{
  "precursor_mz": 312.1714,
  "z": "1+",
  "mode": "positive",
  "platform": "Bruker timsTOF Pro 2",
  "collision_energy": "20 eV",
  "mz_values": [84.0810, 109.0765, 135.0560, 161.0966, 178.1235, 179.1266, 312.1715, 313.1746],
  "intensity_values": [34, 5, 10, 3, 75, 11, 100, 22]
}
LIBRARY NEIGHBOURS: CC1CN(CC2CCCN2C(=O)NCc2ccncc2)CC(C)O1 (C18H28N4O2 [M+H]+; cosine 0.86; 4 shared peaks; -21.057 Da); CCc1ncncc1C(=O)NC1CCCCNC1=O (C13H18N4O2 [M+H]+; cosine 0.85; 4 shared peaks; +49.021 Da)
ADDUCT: [M+H]+
CANDIDATE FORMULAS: C9H23FN7O2P (+2.0 ppm), C18H21N3O2 (+2.4 ppm), C8H22FN9OS (-3.5 ppm), C10H26ClN7S (-5.7 ppm), C13H19F2N7 (-9.2 ppm); 24 CHNOPSFCl formulas within 10 ppm
FORMULA: C18H21N3O2
RDBE: 10
SMILES: O=C(NCc1cccnc1)NC1CCCC1Oc1ccccc1
